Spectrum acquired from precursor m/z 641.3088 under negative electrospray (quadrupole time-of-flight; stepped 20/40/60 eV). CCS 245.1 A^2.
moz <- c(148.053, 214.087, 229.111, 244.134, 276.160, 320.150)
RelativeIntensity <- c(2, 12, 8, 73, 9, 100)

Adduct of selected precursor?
[2M-H]-
What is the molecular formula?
C17H23NO5
Major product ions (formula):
320.150 C17H22NO5-, 276.160 C16H22NO3-, 244.134 C15H18NO2-, 214.087 C13H12NO2-
Report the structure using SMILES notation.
COc1c(C)cc(C(=O)N2CC(OC)CC2CC(=O)O)cc1C
